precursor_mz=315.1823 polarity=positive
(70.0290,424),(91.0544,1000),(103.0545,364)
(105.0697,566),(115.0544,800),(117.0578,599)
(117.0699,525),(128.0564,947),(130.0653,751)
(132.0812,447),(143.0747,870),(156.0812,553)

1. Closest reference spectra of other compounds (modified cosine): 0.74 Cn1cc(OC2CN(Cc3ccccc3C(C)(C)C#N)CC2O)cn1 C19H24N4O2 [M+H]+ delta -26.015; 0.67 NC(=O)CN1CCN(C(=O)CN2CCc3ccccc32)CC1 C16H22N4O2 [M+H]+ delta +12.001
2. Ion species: [M+H]+
3. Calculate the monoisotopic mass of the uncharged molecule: 314.1743
4. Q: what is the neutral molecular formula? C17H22N4O2
5. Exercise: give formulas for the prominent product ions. 143.0747 C10H9N+, 130.0653 C9H8N+, 115.0544 C9H7+, 105.0697 C8H9+, 91.0544 C7H7+
6. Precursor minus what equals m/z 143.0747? C7H14N3O2
7. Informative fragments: 91.0544 = benzyl/tropylium
8. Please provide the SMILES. CCc1ccc(C2CN(C(=O)c3cnnn3CC)CCO2)cc1
9. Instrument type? Bruker timsTOF Pro 2
10. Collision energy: 60 eV
11. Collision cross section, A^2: 177.6
